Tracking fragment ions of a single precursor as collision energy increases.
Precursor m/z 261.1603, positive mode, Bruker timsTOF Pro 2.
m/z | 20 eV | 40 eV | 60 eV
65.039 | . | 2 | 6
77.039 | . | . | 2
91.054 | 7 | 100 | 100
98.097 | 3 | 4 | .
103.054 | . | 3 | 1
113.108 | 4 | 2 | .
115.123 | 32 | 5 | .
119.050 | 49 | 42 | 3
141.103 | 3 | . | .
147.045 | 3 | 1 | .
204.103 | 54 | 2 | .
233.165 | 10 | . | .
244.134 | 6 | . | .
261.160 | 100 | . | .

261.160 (C15H21N2O2+) rules the low-energy spectrum, and 91.054 (C7H7+) rules the high-energy one.
What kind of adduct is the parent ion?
[M+H]+
Interpreted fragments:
233.165 C14H21N2O+, 204.103 C12H14NO2+, 119.050 C8H7O+, 115.123 C6H15N2+, 91.054 C7H7+
What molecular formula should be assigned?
C15H20N2O2
What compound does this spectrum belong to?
1-(2,3-dihydro-1-benzofuran-2-carbonyl)-3,5-dimethylpiperazine
Report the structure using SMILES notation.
CC1CN(C(=O)C2Cc3ccccc3O2)CC(C)N1
